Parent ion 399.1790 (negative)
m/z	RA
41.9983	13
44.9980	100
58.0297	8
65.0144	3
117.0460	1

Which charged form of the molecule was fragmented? [M+HCOO]-. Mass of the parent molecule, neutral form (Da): 354.1804. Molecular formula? C18H22N6O2. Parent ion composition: C19H23N6O4-. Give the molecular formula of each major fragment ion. 58.0297 C2H4NO-; 41.9983 CNO-. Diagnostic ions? 41.9983 = cyanate. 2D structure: CC(=O)NC(CC(C)C)c1nc(Cc2nncn2-c2ccccc2)no1. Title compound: N-[(1S)-3-methyl-1-{3-[(4-phenyl-4H-1,2,4-triazol-3-yl)methyl]-1,2,4-oxadiazol-5-yl}butyl]acetamide. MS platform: Orbitrap ID-X. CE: 60% (normalized).
